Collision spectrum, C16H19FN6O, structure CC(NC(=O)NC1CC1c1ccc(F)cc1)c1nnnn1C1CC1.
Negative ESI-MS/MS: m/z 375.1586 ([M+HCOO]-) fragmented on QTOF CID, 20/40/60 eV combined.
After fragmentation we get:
**abundant, over 30%** 150.0680 329.1532
**less abundant, 5 to 30%** 81.0461 178.0734
**low abundance, up to 5%** 148.0568 176.0520 219.0945 286.1365
